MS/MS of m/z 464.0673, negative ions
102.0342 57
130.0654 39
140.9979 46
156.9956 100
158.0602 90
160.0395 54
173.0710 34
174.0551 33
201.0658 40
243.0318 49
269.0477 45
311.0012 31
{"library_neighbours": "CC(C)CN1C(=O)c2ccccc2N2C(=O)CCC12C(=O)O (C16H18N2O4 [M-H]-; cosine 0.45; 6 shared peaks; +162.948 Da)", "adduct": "[M-H]-", "neutral_mass": "465.0761", "formula": "C20H20ClN3O6S", "fragments": "173.0710 C10H9N2O-, 102.0342 C7H4N-", "groups": "amide, methoxy, aniline nitrogen, sulfonamide, benzene ring, aryl chloride", "smiles": "COc1ccc(Cl)cc1NS(=O)(=O)c1cc(-c2c(C)noc2NC(C)=O)ccc1OC", "name": "N-(4-{3-[(5-CHLORO-2-METHOXYPHENYL)SULFAMOYL]-4-METHOXYPHENYL}-3-METHYL-1,2-OXAZOL-5-YL)ACETAMIDE", "instrument": "Orbitrap ID-X", "collision_energy": "60% (normalized)"}
